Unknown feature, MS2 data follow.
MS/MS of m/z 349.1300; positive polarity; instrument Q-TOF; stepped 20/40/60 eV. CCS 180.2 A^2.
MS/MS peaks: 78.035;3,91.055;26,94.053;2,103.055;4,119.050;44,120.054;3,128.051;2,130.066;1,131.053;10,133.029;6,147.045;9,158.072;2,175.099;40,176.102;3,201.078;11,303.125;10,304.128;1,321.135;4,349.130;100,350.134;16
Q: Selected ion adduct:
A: [M+H]+
Q: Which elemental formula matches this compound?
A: C19H16N4O3
Q: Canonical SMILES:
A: Cc1cc(NC(=O)C2Cc3ccccc3C(=O)O2)n(-c2ccccn2)n1
